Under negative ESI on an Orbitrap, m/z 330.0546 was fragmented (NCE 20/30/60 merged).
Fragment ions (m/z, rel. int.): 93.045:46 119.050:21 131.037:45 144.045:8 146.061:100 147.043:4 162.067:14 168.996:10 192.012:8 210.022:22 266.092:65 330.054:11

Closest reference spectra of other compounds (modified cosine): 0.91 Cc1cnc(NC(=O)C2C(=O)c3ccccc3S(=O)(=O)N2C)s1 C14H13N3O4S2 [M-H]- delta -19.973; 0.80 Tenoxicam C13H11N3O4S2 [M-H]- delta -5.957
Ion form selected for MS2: [M-H]-
Which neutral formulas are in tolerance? C16H14FN3S2 (+1.7 ppm), C15H13N3O4S (-2.4 ppm), C9H18ClN3O6S (+4.2 ppm); 40 CHNOPSFCl formulas within 5 ppm
What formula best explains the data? C15H13N3O4S
Annotated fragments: 266.092 C15H12N3O2-; 146.061 C9H8NO-; 93.045 C5H5N2-
Chemical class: Benzothiazines
Assigned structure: CN1C(C(=O)Nc2ccccn2)=C(O)c2ccccc2S1(=O)=O
Which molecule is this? piroxicam
